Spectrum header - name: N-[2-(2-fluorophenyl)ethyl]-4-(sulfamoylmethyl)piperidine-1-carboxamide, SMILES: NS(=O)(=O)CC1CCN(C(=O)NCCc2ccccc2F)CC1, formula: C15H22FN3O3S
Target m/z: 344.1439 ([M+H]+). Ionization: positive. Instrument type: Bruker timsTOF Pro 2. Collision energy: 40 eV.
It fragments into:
79.0547 (rel. 4) C6H7+
81.0713 (rel. 11) C6H9+
82.0662 (rel. 9) C5H8N+
95.0496 (rel. 3) C6H7O+
98.0974 (rel. 100) C6H12N+
103.0542 (rel. 8) C8H7+
106.0666 (rel. 4)
123.0609 (rel. 16) C8H8F+
124.0768 (rel. 5)
162.0590 (rel. 34) C6H12NO2S+
179.0855 (rel. 77)
